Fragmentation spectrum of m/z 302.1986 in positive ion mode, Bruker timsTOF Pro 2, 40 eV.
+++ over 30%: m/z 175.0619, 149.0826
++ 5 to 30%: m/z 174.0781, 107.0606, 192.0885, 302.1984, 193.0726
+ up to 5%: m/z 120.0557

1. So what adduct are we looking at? [M+H]+
2. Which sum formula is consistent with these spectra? C16H23N5O
3. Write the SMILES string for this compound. C1CCC(CCCNC(=O)c2nc3nc(C)cc(C)n3n2)C1
